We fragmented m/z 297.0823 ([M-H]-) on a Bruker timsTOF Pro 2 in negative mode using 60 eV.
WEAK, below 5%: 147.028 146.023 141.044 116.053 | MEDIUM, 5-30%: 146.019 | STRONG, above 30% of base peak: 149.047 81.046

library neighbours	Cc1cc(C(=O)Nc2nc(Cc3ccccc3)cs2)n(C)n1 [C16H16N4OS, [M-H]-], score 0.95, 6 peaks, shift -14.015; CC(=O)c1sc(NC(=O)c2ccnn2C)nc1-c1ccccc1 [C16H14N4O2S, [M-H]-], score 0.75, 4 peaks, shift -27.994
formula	C15H14N4OS
fragments	81.046 C4H5N2-
smiles	Cn1nccc1C(=O)Nc1nc(Cc2ccccc2)cs1
